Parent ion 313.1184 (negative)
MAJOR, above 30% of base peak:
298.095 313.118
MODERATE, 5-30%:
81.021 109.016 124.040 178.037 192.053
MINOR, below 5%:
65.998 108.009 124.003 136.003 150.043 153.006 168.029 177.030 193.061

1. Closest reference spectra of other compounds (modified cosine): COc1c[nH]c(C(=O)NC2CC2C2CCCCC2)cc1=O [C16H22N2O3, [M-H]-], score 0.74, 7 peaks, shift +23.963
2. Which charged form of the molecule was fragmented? [M-H]-
3. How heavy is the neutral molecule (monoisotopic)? 314.1267
4. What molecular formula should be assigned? C17H18N2O4
5. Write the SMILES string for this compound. COc1c[nH]c(C(=O)N2CCOC(c3ccccc3)C2)cc1=O
6. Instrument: Orbitrap ID-X
7. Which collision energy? stepped or merged NCE 20/45/60
